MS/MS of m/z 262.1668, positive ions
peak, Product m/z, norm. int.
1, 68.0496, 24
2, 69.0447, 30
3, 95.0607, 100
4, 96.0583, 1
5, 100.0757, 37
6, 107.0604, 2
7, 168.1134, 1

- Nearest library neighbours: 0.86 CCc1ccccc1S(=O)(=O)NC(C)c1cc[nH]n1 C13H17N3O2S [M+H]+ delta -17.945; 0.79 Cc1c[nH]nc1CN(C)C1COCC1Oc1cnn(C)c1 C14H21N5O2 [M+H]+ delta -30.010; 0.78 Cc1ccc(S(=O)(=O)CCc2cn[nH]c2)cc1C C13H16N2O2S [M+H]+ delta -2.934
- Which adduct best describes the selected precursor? [M+H]+
- Which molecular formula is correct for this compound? C13H19N5O
- In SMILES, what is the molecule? COC1CC(c2ncc[nH]2)N(Cc2c[nH]nc2C)C1
- Instrument: Bruker timsTOF Pro 2
- Energy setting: 40 eV
- Collision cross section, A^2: 157.4
